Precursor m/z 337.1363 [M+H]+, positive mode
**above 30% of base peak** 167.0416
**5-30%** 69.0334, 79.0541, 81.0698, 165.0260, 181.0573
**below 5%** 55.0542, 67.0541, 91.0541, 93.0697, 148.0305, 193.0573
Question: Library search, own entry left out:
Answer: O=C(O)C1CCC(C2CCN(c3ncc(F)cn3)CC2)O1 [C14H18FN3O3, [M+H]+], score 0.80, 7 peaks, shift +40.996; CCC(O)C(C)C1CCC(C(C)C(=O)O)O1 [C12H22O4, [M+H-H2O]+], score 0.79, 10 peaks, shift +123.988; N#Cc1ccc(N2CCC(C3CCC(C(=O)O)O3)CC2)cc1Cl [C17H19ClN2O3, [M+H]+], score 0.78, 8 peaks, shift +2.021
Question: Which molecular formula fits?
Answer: C17H18F2N2O3
Question: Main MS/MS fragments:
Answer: 181.0573 C9H7F2N2+, 167.0416 C8H5F2N2+, 165.0260 C8H3F2N2+, 79.0541 C6H7+, 69.0334 C4H5O+
Question: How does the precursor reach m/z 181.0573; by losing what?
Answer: C8H12O3
Question: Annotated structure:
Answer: C(#N)c1cc(F)c(N2CCC(C3CCC(C(=O)O)O3)CC2)c(F)c1
Question: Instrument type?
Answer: Orbitrap ID-X
Question: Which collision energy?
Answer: NCE 60%
